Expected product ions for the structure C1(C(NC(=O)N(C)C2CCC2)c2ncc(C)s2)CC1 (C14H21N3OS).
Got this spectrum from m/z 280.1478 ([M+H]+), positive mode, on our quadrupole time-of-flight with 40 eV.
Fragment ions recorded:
[152.0536,100%],[150.0380,53%],[137.0304,44%],[112.0222,10%],[119.0745,3%],[73.0105,3%],[86.0966,2%],[118.0666,2%]
